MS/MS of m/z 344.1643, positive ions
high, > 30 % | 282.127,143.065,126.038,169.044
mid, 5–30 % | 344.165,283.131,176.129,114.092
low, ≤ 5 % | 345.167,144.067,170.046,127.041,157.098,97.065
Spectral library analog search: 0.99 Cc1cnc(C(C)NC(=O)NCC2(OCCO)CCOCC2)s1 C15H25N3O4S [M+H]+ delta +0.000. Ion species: [M+H]+. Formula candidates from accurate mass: C15H31ClFNS2 (-0.1 ppm), C23H21NO2 (-0.6 ppm), C15H25N3O4S (+1.3 ppm), C12H23F2N3O6 (+4.5 ppm), C12H29N3O4S2 (-8.5 ppm); 50 CHNOPSFCl formulas within 10 ppm. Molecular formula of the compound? C15H25N3O4S. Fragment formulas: 282.127 C13H20N3O2S+, 143.065 C6H11N2S+, 126.038 C6H8NS+. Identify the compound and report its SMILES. Cc1csc(C(C)NC(=O)NCC2(OCCO)CCOCC2)n1. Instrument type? Bruker timsTOF Pro 2. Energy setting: 20 eV. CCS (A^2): 181.3.
